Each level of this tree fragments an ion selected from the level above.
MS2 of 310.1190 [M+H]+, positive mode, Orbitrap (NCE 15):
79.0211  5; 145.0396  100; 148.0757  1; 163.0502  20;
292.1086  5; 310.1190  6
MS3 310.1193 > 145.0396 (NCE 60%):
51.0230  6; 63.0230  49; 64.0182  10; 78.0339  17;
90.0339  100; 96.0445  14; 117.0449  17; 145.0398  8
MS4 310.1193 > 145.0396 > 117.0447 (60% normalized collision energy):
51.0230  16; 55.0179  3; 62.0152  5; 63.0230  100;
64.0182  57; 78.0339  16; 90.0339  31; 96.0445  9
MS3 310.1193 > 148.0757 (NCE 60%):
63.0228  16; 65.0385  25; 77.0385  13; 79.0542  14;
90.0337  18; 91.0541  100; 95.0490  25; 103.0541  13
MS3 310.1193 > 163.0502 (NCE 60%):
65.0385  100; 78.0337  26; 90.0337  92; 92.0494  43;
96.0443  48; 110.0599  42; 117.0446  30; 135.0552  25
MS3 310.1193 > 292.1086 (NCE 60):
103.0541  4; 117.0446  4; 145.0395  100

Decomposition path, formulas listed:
C17H16N3O3+ -(C9H11NO2)-> C8H5N2O+ -(CO)-> C7H5N2+
C17H16N3O3+ -(C8H6N2O2)-> C9H10NO+
C17H16N3O3+ -(H2O)-> C17H14N3O2+
1. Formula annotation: C17H15N3O3
2. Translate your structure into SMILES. O=C(NCC(C(=O)O)c1ccccc1)c1cnn2ccccc12
